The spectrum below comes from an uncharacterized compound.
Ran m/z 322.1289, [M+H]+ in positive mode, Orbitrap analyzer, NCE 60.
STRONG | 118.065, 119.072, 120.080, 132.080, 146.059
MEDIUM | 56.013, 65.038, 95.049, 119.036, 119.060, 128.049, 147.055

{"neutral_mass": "321.1226", "precursor_ion": "C17H16N5O2+", "fragments": "132.080 C9H10N+; 120.080 C8H10N+; 119.072 C8H9N+", "formula": "C17H15N5O2", "rdbe": "13", "groups": "amide; benzene ring", "smiles": "c1ccc2c(c1)CCN2C(=O)Cn1nnn(-c2ccccc2)c1=O"}
